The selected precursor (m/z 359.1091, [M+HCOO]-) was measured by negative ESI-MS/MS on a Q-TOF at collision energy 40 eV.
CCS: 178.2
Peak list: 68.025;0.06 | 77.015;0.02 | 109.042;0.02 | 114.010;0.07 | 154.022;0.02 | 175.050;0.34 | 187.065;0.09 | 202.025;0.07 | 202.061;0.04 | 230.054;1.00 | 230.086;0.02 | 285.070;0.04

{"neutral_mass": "314.1103", "formula": "C12H13F3N6O", "groups": "alcohol; pyrrolidine; pyrimidine; trifluoromethyl", "smiles": "OC1(Cn2ccnn2)CCN(c2nccc(C(F)(F)F)n2)C1"}
